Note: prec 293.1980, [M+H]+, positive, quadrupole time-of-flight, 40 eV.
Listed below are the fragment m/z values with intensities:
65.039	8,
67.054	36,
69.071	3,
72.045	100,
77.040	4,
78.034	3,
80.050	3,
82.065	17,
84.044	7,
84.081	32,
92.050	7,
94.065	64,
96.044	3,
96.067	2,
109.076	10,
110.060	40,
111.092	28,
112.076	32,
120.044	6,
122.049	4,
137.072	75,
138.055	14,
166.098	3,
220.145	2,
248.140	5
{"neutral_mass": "292.1899", "precursor_ion": "C15H25N4O2+", "fragments": "137.072 C7H9N2O+; 112.076 C6H10NO+; 111.092 C6H11N2+; 110.060 C6H8NO+; 94.065 C6H8N+; 84.081 C5H10N+; 72.045 C3H6NO+; 67.054 C5H7+", "diagnostic_ions": "84.081 = tetrahydropyridinium (piperidine type)", "formula": "C15H24N4O2", "rdbe": "6", "groups": "urea, piperidine", "smiles": "CN(C)C(=O)N1CCC(c2nc(C3CC3(C)C)no2)CC1"}
